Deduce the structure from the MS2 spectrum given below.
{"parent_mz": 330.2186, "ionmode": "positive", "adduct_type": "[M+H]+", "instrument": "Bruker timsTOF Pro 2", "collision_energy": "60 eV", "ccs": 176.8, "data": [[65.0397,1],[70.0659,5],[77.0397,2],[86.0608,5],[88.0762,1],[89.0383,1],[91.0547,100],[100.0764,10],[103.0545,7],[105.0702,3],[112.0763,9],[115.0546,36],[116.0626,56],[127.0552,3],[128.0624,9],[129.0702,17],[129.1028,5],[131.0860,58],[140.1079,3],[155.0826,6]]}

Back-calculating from [M+H]+, 330.2186 - 1.0073 yields a neutral mass of 329.2113 Da.
19 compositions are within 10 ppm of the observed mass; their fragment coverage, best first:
C19H27N3O2 +3.0 ppm, 100%
C24H27N -9.2 ppm, 89%
C12H24FN9O +7.7 ppm, 82%
C14H25F2N7 -8.0 ppm, 77%
Result: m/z 100.0764 explained (C5H10NO+, C19H27N3O2); not explained (C24H27N).
Going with C19H27N3O2 here - most fragments fit it, +3.0 ppm off, RDBE 8.
Assign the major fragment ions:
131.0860 C10H11+, loss of C9H17N3O2
129.0702 C10H9+, loss of C9H19N3O2
128.0624 C10H8+, loss of C9H20N3O2
116.0626 C9H8+, loss of C10H20N3O2
115.0546 C9H7+, loss of C10H21N3O2
112.0763 C6H10NO+, loss of C13H18N2O
103.0545 C8H7+, loss of C11H21N3O2
100.0764 C5H10NO+, loss of C14H18N2O; methylene-morpholinium
91.0547 C7H7+, loss of C12H21N3O2; benzyl/tropylium
Substructure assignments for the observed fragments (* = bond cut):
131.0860 *Cc1ccc(C2CC2)cc1
129.0702 *Cc1ccc(C2CC2)cc1
116.0626 *c1ccc(C2CC2)cc1
115.0546 *c1ccc(C2CC2)cc1
Best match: N(Cc1ccc(C2CC2)cc1)C(=O)N1CCC(N2CCOCC2)C1 [C19H27N3O2]
